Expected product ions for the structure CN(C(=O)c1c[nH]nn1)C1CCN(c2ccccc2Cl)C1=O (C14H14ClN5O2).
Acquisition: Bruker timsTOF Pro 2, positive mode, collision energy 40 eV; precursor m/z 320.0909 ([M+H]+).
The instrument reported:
+++ (over 30%): 140.027 [C7H7ClN+]. ++ (5 to 30%): 70.029 [C3H4NO+], 72.081 [C4H10N+], 96.020, 138.012 [C7H5ClN+], 171.069, 207.069 [C11H12ClN2+]. + (up to 5%): 77.039 [C6H5+], 97.077 [C5H9N2+], 109.077, 165.078, 166.041 [C9H9ClN+], 172.100 [C11H12N2+], 173.085, 190.043.
